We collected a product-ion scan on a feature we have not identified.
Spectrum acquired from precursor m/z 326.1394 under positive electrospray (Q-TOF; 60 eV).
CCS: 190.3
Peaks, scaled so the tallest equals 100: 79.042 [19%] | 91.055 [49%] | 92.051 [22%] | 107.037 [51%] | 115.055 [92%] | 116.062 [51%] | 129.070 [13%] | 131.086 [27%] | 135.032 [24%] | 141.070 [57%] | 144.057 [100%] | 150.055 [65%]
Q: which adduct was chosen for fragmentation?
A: [M+H]+
Q: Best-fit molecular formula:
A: C19H19NO4
Q: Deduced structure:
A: COc1cc(NC(=O)C2CC2c2cccc(C)c2)ccc1C(=O)O
